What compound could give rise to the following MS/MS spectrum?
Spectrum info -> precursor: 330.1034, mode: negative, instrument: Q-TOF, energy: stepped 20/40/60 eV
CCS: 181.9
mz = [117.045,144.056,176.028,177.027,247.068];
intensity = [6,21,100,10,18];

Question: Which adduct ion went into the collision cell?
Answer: [M-H]-
Question: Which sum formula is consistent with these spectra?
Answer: C15H17N5O2S
Question: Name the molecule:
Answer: 3-cyclopropyl-1-{2-[(4-phenyl-4H-1,2,4-triazol-3-yl)sulfanyl]propanoyl}urea
Question: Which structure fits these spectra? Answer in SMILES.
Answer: CC(Sc1nncn1-c1ccccc1)C(=O)NC(=O)NC1CC1
